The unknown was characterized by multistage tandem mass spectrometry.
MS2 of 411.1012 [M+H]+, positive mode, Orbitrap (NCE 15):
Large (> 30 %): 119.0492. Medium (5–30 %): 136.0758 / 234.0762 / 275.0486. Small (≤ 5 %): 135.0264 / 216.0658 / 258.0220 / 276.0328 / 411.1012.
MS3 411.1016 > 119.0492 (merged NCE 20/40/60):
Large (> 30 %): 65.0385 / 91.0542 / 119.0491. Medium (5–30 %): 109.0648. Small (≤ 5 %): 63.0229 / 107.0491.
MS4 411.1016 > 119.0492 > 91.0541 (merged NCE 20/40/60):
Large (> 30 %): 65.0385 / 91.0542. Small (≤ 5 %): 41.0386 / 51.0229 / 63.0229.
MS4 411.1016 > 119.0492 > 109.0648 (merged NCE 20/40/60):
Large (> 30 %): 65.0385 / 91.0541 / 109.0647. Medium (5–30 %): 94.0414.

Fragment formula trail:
C21H19N2O5S+ -(C13H12N2O4S)-> C8H7O+ -(CO)-> C7H7+
Top-ranked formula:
C21H18N2O5S
What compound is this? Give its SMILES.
Cc1ccccc1C(=O)NC(=S)Nc1cc(OC)ccc1-c1ccc(C(=O)O)o1
